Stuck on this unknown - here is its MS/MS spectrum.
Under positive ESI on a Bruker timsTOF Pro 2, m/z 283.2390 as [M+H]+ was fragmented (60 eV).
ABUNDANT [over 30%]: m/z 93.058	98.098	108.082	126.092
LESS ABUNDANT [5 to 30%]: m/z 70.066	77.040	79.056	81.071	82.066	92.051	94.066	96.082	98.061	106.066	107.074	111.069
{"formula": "C16H30N2O2", "smiles": "CN1CCC(C(=O)NCC2CCOC2C(C)(C)C)CC1"}
